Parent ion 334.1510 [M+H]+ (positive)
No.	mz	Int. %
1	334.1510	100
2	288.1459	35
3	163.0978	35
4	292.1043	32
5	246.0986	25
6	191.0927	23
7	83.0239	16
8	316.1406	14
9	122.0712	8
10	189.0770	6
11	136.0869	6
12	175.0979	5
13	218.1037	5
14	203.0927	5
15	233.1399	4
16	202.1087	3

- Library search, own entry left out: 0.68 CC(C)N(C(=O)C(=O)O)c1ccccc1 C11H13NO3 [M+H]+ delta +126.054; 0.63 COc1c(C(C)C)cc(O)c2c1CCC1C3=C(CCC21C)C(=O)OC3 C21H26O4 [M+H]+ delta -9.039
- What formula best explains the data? C15H19N5O4
- What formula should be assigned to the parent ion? C15H20N5O4+
- Connectivity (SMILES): Cc1c(C)n2c3c(=O)n(CC(=O)O)c(=O)n(C)c3nc2n1C(C)C
- Instrument: Orbitrap ID-X
- CE: stepped or merged NCE 20/45/60
